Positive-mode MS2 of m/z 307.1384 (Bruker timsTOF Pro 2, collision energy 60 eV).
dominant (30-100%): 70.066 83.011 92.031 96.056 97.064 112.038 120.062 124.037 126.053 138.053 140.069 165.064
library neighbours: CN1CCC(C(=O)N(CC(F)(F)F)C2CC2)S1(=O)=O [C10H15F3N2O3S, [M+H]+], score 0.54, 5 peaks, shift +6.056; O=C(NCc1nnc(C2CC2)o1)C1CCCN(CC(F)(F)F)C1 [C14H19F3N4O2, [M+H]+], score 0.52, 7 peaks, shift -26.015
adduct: [M+H]+
formula: C12H17F3N4O2
fragments: 165.064 C6H8F3N2+, 140.069 C5H9F3N+, 120.062 C5H8F2N+, 92.031 C3H4F2N+, 70.066 C4H8N+
groups: amide, tertiary amine, piperazine, trifluoromethyl
name: (2R,6S)-2,6-dimethyl-4-(5-methyl-1,2,4-oxadiazole-3-carbonyl)-1-(2,2,2-trifluoroethyl)piperazine
smiles: C(=O)(c1noc(C)n1)N1CC(C)N(CC(F)(F)F)C(C)C1
